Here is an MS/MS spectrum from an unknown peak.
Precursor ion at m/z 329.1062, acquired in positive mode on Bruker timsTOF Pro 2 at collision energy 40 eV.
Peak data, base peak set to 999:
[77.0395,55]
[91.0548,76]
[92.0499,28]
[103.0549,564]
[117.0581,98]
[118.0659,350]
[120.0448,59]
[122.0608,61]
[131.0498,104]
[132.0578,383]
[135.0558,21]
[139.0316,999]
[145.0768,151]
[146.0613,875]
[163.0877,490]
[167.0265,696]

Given [M+H]+, one obtains M = 329.1062 - 1.0073 = 328.0989 Da.
Mass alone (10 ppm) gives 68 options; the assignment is C18H17ClN2O2, error +3.3 ppm, RDBE 11.
Fragment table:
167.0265 C9H8ClO+, loss of C9H10N2O
146.0613 C9H8NO+, loss of C9H10ClNO
145.0768 C9H9N2+, loss of C9H9ClO2
139.0316 C8H8Cl+, loss of C10H10N2O2
131.0498 C9H7O+, loss of C9H11ClN2O
118.0659 C8H8N+, loss of C10H10ClNO2
103.0549 C8H7+, loss of C10H11ClN2O2
The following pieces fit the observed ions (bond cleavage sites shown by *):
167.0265 *C1CCOc2c(Cl)cccc21
146.0613 *C(=O)c1cccnc1C1CC1
131.0498 *c1cccc2c1OCCC2*
118.0659 *c1cccnc1C1CC1
Taken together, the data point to O=C(NC1CCOc2c(Cl)cccc21)c1cccnc1C1CC1 (C18H17ClN2O2).
